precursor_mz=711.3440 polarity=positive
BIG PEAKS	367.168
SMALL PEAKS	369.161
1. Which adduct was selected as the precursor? [2M+Na]+
2. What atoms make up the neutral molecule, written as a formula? C16H28N2O4S
3. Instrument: Bruker timsTOF Pro 2
4. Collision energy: 20 eV
5. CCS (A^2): 256.7
